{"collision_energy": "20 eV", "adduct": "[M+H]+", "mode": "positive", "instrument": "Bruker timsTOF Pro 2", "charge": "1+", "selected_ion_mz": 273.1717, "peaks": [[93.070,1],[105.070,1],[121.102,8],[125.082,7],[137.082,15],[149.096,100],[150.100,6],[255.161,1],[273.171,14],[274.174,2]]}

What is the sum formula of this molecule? C15H20N4O
Structure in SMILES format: Cc1cc(CO)cc(C)c1CNc1nnc(C)c(C)n1
Q: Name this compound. (4-{[(5,6-dimethyl-1,2,4-triazin-3-yl)amino]methyl}-3,5-dimethylphenyl)methanol
